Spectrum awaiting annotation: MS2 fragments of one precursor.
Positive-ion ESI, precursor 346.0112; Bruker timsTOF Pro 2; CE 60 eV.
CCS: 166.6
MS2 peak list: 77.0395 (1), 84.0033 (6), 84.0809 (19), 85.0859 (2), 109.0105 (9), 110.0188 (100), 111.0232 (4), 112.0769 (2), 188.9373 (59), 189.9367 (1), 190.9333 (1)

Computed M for [M+H]+: 346.0112 - 1.0073 = 345.0039
Allowing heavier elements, C13H16BrNO3S fits at +1.4 ppm (RDBE 6).
Reading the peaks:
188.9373 C6H6BrS+, loss of C7H11NO3
110.0188 C6H6S+, loss of C7H11BrNO3
109.0105 C6H5S+, loss of C7H12BrNO3
84.0809 C5H10N+, loss of C8H7BrO3S; tetrahydropyridinium (piperidine type)
84.0033 C4H4S+, loss of C9H13BrNO3
Each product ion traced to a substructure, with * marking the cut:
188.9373 *C(C)c1ccc(Br)s1
110.0188 *c1ccc(C(*)C)s1
109.0105 *c1ccc(C(*)C)s1
84.0809 *C1CCCN(*)C1
Correct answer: CC(C(=O)N1CCCC(C(=O)O)C1)c1ccc(Br)s1 with formula C13H16BrNO3S
